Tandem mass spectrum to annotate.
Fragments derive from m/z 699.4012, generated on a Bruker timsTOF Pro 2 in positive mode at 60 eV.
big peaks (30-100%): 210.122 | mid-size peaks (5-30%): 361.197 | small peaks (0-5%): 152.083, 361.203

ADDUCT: [2M+Na]+
NEUTRAL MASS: 338.2066
PRECURSOR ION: C30H52N12NaO6+
FORMULA: C15H26N6O3
GROUPS: amide; tertiary amine; urea; morpholine; pyrazole
SMILES: CCc1cc(NC(=O)N2CCOC(CN(C)CC(N)=O)C2)n(C)n1
